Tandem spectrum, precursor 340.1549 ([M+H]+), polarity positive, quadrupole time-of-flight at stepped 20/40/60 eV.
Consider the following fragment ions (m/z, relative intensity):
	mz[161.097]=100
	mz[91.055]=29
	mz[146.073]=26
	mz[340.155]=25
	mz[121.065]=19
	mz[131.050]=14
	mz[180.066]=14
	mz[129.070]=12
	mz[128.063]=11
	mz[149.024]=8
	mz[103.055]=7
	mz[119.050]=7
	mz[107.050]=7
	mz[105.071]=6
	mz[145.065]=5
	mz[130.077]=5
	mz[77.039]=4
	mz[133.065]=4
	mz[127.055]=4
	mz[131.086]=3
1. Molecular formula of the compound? C20H21NO4
2. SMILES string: COc1cccc(C2CC(N(C)C(=O)c3ccc(C(=O)O)cc3)C2)c1
